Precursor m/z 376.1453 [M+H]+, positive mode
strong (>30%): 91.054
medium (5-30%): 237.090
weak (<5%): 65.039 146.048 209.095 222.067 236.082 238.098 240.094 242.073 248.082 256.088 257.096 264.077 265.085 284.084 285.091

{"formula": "C22H18FN3O2", "fragments": "256.088 C14H11FN3O+; 91.054 C7H7+", "smiles": "c1c(OCc2ccccc2)ccc2c(Nc3cc(O)c(C)cc3F)ncnc12", "instrument": "Orbitrap ID-X", "collision_energy": "NCE 60%"}
